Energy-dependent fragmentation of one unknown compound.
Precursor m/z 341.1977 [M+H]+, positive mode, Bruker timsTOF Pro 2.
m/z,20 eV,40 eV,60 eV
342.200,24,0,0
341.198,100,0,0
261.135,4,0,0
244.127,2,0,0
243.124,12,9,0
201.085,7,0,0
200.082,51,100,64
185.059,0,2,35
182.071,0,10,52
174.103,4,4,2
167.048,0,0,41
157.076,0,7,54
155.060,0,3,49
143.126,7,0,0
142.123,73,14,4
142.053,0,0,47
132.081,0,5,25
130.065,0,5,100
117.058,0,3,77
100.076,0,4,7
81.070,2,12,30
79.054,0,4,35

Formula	C19H24N4O2
Smiles	Cn1cc(-c2ccccc2)c(NC(=O)N2CCOCC2C2CCC2)n1
Name	3-cyclobutyl-N-(1-methyl-4-phenyl-1H-pyrazol-3-yl)morpholine-4-carboxamide
